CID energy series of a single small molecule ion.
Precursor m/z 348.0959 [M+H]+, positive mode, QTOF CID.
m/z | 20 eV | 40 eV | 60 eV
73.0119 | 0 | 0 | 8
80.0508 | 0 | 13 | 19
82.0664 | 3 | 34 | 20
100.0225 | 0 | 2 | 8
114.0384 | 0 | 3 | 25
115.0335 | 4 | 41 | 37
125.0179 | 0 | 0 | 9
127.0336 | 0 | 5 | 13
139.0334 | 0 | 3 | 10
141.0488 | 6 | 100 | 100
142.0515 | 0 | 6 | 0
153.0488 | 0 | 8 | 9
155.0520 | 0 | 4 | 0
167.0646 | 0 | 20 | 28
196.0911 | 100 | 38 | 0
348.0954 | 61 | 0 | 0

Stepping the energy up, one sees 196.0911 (C9H14N3S+) lose its lead to 141.0488 (C6H9N2S+).
Q: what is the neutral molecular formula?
C15H17N5OS2
Structural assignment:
Cc1csc(N2CCN(Cc3nc(-c4ccsc4)no3)CC2)n1
